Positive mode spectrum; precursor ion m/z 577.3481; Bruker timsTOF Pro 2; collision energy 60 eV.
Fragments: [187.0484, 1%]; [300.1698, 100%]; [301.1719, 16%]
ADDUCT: [2M+Na]+
FORMULA: C15H23N3O2
GROUPS: amide; piperidine
SMILES: C1(C)CC(C)CCN1C(=O)c1c(C)c(C)nn(C)c1=O
NAME: 4-(2,4-dimethylpiperidine-1-carbonyl)-2,5,6-trimethyl-2,3-dihydropyridazin-3-one
